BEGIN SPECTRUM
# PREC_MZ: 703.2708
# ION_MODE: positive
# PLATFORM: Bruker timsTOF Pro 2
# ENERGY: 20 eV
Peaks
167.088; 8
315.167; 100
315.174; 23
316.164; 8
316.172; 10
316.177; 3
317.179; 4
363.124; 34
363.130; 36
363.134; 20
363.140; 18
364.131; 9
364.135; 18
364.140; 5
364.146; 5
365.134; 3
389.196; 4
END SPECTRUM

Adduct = [2M+Na]+
Formula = C19H20N2O4
Precursor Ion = C38H40N4NaO8+
